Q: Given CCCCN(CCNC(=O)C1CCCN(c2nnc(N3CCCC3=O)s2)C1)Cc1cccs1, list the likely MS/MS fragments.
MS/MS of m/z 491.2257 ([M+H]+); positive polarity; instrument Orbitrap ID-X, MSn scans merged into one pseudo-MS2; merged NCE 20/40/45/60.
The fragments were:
44.979;19|53.039;40 (C4H5+)|97.011;100 (C5H5S+)|186.033;9|251.096;12 (C11H15N4OS+)|277.076;10 (C12H13N4O2S+)|279.091;59 (C12H15N4O2S+)|491.225;37 (C23H35N6O2S2+)
